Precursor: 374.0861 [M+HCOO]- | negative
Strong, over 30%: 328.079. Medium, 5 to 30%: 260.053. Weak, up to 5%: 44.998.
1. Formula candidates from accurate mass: C11H20ClNO8 (+0.5 ppm), C15H14F3NO4 (+1.2 ppm), C16H10F3N5 (-2.8 ppm), C13H19N3O3S2 (+3.4 ppm), C9H19N3O8S (-4.2 ppm); 33 CHNOPSFCl formulas within 5 ppm
2. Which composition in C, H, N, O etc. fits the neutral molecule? C15H14F3NO4
3. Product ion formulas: 328.079 C15H13F3NO4-
4. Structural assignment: CC(O)(CNC(=O)c1ccc(OC(F)(F)F)cc1)c1ccco1
5. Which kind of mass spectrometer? Orbitrap ID-X
6. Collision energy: NCE 15
